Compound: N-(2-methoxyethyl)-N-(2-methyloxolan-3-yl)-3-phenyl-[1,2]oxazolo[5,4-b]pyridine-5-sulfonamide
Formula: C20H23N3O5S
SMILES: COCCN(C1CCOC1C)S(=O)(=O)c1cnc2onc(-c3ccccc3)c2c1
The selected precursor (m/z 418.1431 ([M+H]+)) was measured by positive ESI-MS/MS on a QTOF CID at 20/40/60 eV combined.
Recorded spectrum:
418.143 : 1000 <C20H24N3O5S+> / 197.072 : 512 <C12H9N2O+> / 213.067 : 367 / 157.111 : 281 <C8H15NO2+> / 261.034 : 252 / 158.118 : 174 <C8H16NO2+> / 168.060 : 171 / 196.064 : 150 <C6H14NO4S+>
Collision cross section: 192.1
